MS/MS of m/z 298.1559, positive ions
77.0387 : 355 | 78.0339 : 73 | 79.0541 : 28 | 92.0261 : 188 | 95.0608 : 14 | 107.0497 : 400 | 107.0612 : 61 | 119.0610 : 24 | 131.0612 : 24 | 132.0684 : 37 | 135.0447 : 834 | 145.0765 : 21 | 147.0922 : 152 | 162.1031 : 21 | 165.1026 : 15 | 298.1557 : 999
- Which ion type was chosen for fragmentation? [M+H]+
- Formula: C17H19N3O2
- Annotate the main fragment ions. 135.0447 C8H7O2+, 107.0497 C7H7O+, 77.0387 C6H5+
- Connectivity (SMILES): COc1cccc(C(=O)NC2CCN(c3ccccn3)C2)c1
- Instrument: Bruker timsTOF Pro 2
- Which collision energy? stepped 20/40/60 eV
- Collision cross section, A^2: 173.5
